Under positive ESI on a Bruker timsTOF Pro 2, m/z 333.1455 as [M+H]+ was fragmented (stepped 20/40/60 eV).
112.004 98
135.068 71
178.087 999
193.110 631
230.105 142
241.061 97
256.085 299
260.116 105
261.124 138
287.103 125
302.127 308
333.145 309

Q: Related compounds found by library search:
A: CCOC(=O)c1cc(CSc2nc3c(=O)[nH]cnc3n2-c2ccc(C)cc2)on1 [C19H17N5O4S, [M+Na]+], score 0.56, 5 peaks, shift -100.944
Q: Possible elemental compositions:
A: C10H18ClFN10 (-1.9 ppm), C17H20N2O5 (+3.0 ppm), C11H21N6O4P (+6.1 ppm), C10H25FN4O3S2 (+9.1 ppm); 58 CHNOPSFCl formulas within 10 ppm
Q: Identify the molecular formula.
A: C17H20N2O5
Q: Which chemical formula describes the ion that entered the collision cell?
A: C17H21N2O5+
Q: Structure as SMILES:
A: O(C)c1cc(OC)cc2c1N(C(=O)c1coc(OCC)n1)CCC2
Q: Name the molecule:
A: 1-(2-ethoxy-1,3-oxazole-4-carbonyl)-6,8-dimethoxy-1,2,3,4-tetrahydroquinoline
